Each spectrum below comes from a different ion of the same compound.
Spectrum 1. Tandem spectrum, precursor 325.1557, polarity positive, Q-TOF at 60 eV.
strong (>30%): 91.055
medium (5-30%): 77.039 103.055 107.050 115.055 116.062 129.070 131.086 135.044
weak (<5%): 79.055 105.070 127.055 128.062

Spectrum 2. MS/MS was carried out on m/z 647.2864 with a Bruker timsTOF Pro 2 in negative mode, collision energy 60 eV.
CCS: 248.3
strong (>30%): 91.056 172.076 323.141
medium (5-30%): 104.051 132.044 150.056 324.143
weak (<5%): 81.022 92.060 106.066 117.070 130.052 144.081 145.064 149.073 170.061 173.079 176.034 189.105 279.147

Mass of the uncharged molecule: 324.1484 from 325.1557 as [M+H]+, 324.1468 from 647.2864 as [2M-H]-.
Neutral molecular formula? C19H20N2O3
Formula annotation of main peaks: from the [M+H]+ precursor, 131.086 C10H11+, 129.070 C10H9+, 116.062 C9H8+, 107.050 C7H7O+, 91.055 C7H7+
Deduced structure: O=C(NCc1ccc(C(=O)O)cc1)NCC1CC1c1ccccc1
